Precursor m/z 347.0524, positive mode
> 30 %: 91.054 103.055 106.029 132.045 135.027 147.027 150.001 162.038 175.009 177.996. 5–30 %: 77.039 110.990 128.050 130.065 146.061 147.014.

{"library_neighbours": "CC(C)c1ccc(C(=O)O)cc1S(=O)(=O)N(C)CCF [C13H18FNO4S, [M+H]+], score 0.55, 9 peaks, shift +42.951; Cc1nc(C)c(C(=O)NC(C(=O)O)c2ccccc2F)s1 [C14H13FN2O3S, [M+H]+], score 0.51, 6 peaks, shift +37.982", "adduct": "[M+H]+", "candidate_formulas": "C16H14N2O3S2 (+1.6 ppm), C13H10ClF3N4O2 (+2.0 ppm), C24H7FO2 (+6.1 ppm); 132 CHNOPSFCl formulas within 10 ppm", "formula": "C16H14N2O3S2", "diagnostic_ions": "91.054 = benzyl/tropylium; 77.039 = phenyl", "smiles": "N(C(=O)c1csc(-c2ccoc2)n1)c1cccc(CS(C)=O)c1", "instrument": "Bruker timsTOF Pro 2", "collision_energy": "60 eV", "ccs": "178.1"}
